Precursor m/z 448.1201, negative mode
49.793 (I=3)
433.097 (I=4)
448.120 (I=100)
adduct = [M-H]-
formula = C25H20FNO6
smiles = COc1cc(C(=O)Nc2ccc3oc(-c4ccccc4F)cc(=O)c3c2)cc(OC)c1OC
instrument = Orbitrap ID-X
collision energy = 20% (normalized)
